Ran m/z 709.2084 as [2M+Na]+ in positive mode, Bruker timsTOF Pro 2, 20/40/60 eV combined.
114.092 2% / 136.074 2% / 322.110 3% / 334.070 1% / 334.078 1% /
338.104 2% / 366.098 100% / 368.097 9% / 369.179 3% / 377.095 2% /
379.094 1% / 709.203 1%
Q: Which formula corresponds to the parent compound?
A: C15H21NO6S
Q: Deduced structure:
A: COCc1cccc(S(=O)(=O)N2CCCC2(COC)C(=O)O)c1
Q: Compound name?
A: 2-(methoxymethyl)-1-[3-(methoxymethyl)benzenesulfonyl]pyrrolidine-2-carboxylic acid
